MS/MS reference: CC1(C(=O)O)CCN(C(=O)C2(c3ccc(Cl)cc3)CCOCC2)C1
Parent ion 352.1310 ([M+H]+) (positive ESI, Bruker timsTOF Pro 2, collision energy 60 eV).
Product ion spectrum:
(125.016, 100)  (137.016, 94)  (130.079, 64)  (129.071, 38)  (139.032, 29)  (165.048, 22)  (115.055, 22)  (103.055, 20)  (142.079, 18)  (116.062, 16)  (151.032, 15)  (102.047, 14)  (128.063, 11)  (141.071, 10)  (101.039, 6)  (84.082, 5)
Collision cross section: 176.2
